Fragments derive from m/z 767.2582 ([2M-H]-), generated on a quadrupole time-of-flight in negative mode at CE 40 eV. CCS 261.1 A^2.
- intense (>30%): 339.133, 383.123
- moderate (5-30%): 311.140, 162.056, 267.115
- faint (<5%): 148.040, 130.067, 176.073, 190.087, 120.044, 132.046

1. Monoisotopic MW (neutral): 384.1321
2. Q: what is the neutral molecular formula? C20H20N2O6
3. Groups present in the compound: carboxylic acid; amide; lactam; methoxy; benzene ring
4. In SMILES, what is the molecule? c1cccc2c1OC(C)C(=O)N2CC(=O)NCc1ccc(OC)c(C(=O)O)c1
5. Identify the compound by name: 2-methoxy-5-{[2-(2-methyl-3-oxo-3,4-dihydro-2H-1,4-benzoxazin-4-yl)acetamido]methyl}benzoic acid
